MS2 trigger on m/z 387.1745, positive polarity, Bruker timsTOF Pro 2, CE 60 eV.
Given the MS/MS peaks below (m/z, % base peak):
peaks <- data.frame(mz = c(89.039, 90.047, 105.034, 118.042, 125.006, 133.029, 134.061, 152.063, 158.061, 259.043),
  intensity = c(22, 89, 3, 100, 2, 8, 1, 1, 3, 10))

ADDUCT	[M+H]+
PRECURSOR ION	C21H27N2O3S+
FORMULA	C21H26N2O3S
RDBE	10
GROUPS	amide; primary amine; benzene ring; piperidine
SMILES	CC(N)C1CCCN(C(=O)c2cccc(CS(=O)(=O)c3ccccc3)c2)C1
